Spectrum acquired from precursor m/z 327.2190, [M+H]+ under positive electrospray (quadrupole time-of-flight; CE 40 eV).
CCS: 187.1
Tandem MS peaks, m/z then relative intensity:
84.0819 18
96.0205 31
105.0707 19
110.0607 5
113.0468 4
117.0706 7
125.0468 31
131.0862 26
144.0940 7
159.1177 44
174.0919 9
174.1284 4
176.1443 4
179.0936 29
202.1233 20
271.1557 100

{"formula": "C19H26N4O", "smiles": "CC(C)(C)n1cnc(C(=O)N2CCC(c3ccccc3C)CC2)n1", "name": "1-(1-tert-butyl-1H-1,2,4-triazole-3-carbonyl)-4-(2-methylphenyl)piperidine"}
